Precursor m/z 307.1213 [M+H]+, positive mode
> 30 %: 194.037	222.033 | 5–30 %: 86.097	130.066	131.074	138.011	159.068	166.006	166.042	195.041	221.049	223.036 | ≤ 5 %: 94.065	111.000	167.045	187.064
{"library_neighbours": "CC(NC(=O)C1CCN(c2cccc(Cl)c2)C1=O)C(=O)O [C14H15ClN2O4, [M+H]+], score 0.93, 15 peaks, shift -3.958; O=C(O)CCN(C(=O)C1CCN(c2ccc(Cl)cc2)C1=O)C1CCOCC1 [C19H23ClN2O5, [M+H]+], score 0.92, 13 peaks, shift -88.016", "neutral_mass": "306.1135", "candidate_formulas": "C11H22ClF3N2S (-1.3 ppm), C16H19ClN2O2 (+1.7 ppm), C13H20ClFN2O3 (-2.0 ppm), C11H19ClF4N2O (+5.9 ppm); 45 CHNOPSFCl formulas within 10 ppm", "formula": "C16H19ClN2O2", "fragments": "222.033 C11H9ClNO2+; 194.037 C10H9ClNO+; 166.042 C9H9ClN+", "groups": "amide; lactam; benzene ring; aryl chloride", "smiles": "CC1(C)CC1NC(=O)C1CCN(c2cccc(Cl)c2)C1=O", "name": "1-(3-chlorophenyl)-N-[(1S)-2,2-dimethylcyclopropyl]-2-oxopyrrolidine-3-carboxamide", "instrument": "Bruker timsTOF Pro 2", "collision_energy": "40 eV", "ccs": "177.1"}
